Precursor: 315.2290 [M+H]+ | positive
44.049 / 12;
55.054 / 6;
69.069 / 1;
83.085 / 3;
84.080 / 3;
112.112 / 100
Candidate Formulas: C17H26N6 (-0.5 ppm), C16H30N2O4 (+3.7 ppm), C16H30F4O (-4.9 ppm); 5 CHNOPSFCl formulas within 5 ppm
Formula: C17H26N6
Fragments: 112.112 C7H14N+, 55.054 C4H7+, 44.049 C2H6N+
Diagnostic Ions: 84.080 = tetrahydropyridinium (piperidine type)
Rdbe: 8
Smiles: Cc1cc(N2CCCC2)n2nc(CN3CCCCC3C)nc2n1
Name: 2-METHYL-1-{[5-METHYL-7-(PYRROLIDIN-1-YL)-[1,2,4]TRIAZOLO[1,5-A]PYRIMIDIN-2-YL]METHYL}PIPERIDINE
Instrument: Orbitrap ID-X
Collision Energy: 60% (normalized)
